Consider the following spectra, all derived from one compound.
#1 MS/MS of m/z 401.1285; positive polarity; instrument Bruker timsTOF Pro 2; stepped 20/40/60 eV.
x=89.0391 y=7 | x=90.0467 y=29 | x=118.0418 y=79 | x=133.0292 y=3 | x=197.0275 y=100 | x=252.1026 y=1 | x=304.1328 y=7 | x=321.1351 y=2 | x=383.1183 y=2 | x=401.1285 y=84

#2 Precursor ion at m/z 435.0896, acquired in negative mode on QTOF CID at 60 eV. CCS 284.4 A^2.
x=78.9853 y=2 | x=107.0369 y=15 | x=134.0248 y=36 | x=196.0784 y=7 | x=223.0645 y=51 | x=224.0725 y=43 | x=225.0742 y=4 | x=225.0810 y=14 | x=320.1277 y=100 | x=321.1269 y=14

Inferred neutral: 400.1212 from 401.1285 as [M+H]+, 400.1202 from 435.0896 as [M+Cl]-
1. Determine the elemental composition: C19H20N4O4S
2. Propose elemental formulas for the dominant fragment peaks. from the [M+Cl]- precursor, 320.1277 C18H16N4O2-, 224.0725 C14H10NO2-, 196.0784 C13H10NO-, 134.0248 C7H4NO2-
3. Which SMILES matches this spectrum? n1(CCOc2cccc(NC(=O)c3ccc(CS(C)(=O)=O)cc3)c2)cncn1
